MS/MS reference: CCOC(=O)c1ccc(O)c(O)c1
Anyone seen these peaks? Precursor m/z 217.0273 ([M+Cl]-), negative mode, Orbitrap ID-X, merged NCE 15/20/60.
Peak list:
short [<5%]: 111.0083, 124.0160 [C6H4O3-], 153.0188 [C7H5O4-]
medium [5-30%]: 108.0212 [C6H4O2-], 109.0290 [C6H5O2-]
tall [>30%]: 181.0503 [C9H9O4-]
